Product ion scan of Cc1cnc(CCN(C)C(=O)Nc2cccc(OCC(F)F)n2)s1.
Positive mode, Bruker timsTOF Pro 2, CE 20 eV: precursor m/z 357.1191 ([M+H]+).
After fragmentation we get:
157.080  100 [C7H13N2S+], 201.048  67, 114.038  28 [C5H8NS+], 159.076  5
Ion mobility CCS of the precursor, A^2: 181.1
